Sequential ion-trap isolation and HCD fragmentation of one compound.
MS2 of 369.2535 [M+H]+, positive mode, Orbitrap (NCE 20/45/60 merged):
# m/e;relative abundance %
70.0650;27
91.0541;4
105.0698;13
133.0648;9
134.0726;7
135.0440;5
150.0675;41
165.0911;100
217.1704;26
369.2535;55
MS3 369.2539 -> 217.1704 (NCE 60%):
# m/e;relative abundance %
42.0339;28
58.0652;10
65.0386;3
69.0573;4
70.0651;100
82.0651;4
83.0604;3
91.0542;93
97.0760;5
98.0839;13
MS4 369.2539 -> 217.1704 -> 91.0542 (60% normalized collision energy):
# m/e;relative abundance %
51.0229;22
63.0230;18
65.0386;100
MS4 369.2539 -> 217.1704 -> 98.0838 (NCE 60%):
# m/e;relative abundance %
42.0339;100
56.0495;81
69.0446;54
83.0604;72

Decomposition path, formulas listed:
C23H33N2O2+ -(C9H12O2)-> C14H21N2+ -(C7H14N2)-> C7H7+
C23H33N2O2+ -(C9H12O2)-> C14H21N2+ -(C9H11)-> C5H10N2+
What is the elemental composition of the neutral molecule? C23H32N2O2
What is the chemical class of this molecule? Benzene and substituted derivatives / Phenylpropylamines
Compound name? Cutamesine
What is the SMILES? COc1ccc(CCN2CCN(CCCc3ccccc3)CC2)cc1OC
